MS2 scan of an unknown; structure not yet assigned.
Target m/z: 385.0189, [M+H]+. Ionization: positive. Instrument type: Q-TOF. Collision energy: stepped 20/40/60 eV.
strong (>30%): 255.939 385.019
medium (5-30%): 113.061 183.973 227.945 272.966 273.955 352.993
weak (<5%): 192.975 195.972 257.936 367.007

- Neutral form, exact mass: 384.0102
- The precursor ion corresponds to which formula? C16H15Cl2N2O3S+
- For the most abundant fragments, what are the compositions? 352.993 C15H11Cl2N2O2S+, 272.966 C10H7Cl2N2OS+, 255.939 C10H4Cl2NOS+, 227.945 C9H4Cl2NS+, 113.061 C6H9O2+
- Deduce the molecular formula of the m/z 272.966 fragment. C10H7Cl2N2OS+
- Neutral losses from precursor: CH4O (methanol) to 352.993
- Deduce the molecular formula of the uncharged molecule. C16H14Cl2N2O3S
- Determine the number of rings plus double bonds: 10
- Present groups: ester; amide; methoxy; benzene ring; thiazole; aryl chloride
- Translate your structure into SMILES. COC(=O)C1CC(NC(=O)c2csc(-c3c(Cl)cccc3Cl)n2)C1
